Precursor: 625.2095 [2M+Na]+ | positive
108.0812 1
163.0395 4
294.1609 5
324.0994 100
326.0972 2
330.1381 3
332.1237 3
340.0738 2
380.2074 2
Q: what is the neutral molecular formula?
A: C12H19N3O4S
Q: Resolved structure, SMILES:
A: Cc1nn(C)c(C)c1S(=O)(=O)N1CC(C)C(C(=O)O)C1
Q: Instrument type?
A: Bruker timsTOF Pro 2
Q: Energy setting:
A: stepped 20/40/60 eV
Q: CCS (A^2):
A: 239.9
